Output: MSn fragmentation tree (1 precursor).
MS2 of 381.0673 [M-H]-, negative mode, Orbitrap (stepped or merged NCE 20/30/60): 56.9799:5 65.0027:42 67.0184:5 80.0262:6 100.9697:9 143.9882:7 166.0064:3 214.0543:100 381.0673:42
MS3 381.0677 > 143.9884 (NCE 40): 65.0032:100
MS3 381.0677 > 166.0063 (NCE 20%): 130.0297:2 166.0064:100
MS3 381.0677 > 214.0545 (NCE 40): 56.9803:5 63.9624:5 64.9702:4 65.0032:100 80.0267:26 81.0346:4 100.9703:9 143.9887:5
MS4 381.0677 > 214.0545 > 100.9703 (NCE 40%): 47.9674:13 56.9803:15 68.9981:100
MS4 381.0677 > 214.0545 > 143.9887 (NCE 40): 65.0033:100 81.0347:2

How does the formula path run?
C17H18ClN2O4S- -(C9H13NO3S)-> C8H5ClNO-
C17H18ClN2O4S- -(C8H6ClNO)-> C9H12NO3S- -(C6H11NO)-> C3HO2S-
C17H18ClN2O4S- -(C8H6ClNO)-> C9H12NO3S- -(C4H8N)-> C5H4O3S-
Question: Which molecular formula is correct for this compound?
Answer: C17H19ClN2O4S
Question: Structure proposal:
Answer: Cc1ccc(Cl)cc1NC(=O)c1cc(S(=O)(=O)N2CCCC2)c(C)o1
